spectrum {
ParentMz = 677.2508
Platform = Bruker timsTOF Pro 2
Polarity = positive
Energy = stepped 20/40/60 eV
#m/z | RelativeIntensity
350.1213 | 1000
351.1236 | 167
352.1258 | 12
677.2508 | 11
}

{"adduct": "[2M+Na]+", "formula": "C14H16F3N5O", "rdbe": "8"}
